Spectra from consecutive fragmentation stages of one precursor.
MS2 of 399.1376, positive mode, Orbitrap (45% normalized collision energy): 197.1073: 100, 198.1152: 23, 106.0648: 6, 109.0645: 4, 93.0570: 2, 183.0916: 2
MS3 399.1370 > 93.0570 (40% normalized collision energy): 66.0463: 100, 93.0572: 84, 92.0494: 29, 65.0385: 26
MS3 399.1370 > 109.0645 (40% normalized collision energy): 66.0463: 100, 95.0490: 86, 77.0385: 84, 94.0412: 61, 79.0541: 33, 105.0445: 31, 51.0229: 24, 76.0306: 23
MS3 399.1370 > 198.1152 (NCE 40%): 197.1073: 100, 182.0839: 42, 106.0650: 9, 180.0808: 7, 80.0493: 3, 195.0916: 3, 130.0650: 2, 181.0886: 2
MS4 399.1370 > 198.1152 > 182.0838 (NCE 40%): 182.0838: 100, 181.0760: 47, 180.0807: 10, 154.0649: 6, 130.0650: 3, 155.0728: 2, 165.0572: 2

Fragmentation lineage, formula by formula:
C21H23N2O4S+ -(C15H16NO4S)-> C6H7N+
C21H23N2O4S+ -(C14H14N2O3S)-> C7H9O+
adduct: [M+H]+
formula: C21H22N2O4S
smiles: COc1ccc(OC)c(S(=O)(=O)Nc2cccc(CCc3ccccn3)c2)c1
